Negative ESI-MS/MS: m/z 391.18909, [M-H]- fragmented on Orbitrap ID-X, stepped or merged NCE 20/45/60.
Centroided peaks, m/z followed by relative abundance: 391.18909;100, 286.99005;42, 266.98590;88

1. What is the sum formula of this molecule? C21H24N6O2
